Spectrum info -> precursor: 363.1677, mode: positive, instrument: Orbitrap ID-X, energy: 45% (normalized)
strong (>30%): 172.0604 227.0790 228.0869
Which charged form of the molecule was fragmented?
[M+Na]+
Formulas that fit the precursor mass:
C20H24N2O3 (-0.6 ppm), C14H25N6O2P (+2.4 ppm), C13H24N8OS (-2.6 ppm), C14H30Cl2N4O (-3.5 ppm), C20H27ClF2 (+4.5 ppm); 19 CHNOPSFCl formulas within 5 ppm
Formula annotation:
C20H24N2O3
Suggested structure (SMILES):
c1ccc(NC(=O)C(C)Oc2ccc(C(C)C)cc2)cc1NC(C)=O
